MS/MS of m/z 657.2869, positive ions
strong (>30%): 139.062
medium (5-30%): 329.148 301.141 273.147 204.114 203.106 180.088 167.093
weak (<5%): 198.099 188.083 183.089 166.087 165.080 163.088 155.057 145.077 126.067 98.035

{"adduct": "[2M+H]+", "formula": "C14H16N8O2", "smiles": "CC(C(=O)N(C)Cc1n[nH]c(=O)[nH]1)n1nnc(-c2ccccc2)n1", "name": "N-methyl-N-[(5-oxo-4,5-dihydro-1H-1,2,4-triazol-3-yl)methyl]-2-(5-phenyl-2H-1,2,3,4-tetrazol-2-yl)propanamide", "instrument": "Bruker timsTOF Pro 2", "collision_energy": "40 eV", "ccs": "240.8"}
